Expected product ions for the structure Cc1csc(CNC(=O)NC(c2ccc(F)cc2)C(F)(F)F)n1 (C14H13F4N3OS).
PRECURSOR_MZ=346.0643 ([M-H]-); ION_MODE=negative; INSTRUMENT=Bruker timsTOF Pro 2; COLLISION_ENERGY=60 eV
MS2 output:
68.996 (11%)(CF3-)  70.996 (4%)  95.030 (6%)(C6H4F-)  98.007 (100%)(C4H4NS-)  100.020 (100%)(C7H2N-)  110.003 (7%)  112.019 (9%)  120.025 (61%)(C7H3FN-)  130.009 (19%)(C8HFN-)  132.025 (18%)(C8H3FN-)  135.024 (6%)  150.016 (17%)(C8H2F2N-)  152.030 (7%)  174.025 (8%)  178.008 (3%)  198.017 (22%)(C9H3F3NO-)
CCS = 187.3
